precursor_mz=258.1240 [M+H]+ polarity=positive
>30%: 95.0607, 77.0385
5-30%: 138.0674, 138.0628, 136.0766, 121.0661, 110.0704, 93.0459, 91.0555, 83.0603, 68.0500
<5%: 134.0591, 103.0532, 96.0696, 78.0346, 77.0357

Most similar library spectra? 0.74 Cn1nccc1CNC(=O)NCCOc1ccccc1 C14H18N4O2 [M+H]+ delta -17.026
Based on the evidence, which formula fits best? C14H15N3O2
Which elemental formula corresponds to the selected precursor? C14H16N3O2+
Annotate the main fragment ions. 95.0607 C5H7N2+, 93.0459 C5H5N2+, 91.0555 C7H7+, 77.0385 C6H5+, 68.0500 C4H6N+
Give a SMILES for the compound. Cc1cnc(C(=O)NC2CCCc3occc32)cn1
Compound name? 5-methyl-N-(4,5,6,7-tetrahydro-1-benzofuran-4-yl)pyrazine-2-carboxamide
Instrument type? Bruker timsTOF Pro 2
Energy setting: 60 eV
Collision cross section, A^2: 169.4
